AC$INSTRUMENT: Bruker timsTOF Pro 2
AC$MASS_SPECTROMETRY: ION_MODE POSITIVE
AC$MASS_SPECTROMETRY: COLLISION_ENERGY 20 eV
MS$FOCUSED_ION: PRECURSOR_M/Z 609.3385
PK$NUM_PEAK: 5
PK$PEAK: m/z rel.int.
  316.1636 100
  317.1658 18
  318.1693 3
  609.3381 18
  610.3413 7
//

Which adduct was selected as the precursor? [2M+Na]+. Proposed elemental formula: C15H23N3O3. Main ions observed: 316.1636 C15H23N3NaO3+.
